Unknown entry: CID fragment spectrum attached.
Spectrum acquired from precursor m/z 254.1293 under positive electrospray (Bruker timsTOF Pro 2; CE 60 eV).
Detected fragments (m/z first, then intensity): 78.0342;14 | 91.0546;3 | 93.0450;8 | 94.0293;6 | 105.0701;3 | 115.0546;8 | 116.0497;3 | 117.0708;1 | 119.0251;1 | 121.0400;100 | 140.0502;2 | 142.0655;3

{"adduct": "[M+H]+", "formula": "C15H15N3O", "name": "N-(pyridin-3-yl)-1,2,3,4-tetrahydroisoquinoline-2-carboxamide", "smiles": "O=C(Nc1cccnc1)N1CCc2ccccc2C1"}
